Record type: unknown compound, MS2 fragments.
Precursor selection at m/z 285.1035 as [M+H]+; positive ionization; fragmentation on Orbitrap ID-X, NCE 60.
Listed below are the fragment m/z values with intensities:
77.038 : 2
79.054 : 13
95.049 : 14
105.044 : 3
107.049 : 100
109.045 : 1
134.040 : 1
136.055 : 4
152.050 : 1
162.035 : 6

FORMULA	C16H13FN2O2
GROUPS	amide, phenol, benzene ring, indole, aryl fluoride
SMILES	O=C(NCc1cccc(O)c1)c1cc2cc(F)ccc2[nH]1
